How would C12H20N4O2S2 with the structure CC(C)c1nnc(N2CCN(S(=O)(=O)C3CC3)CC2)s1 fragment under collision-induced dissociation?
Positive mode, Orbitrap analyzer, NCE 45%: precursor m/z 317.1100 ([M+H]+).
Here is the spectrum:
144.0587 = 100 | 317.1096 = 41 | 157.0666 = 17 | 156.0587 = 12 | 69.0571 = 6 | 68.0493 = 5 | 146.9565 = 4 | 211.1011 = 3 | 170.0745 = 3 | 169.0669 = 2 | 88.0088 = 2 | 100.0088 = 2
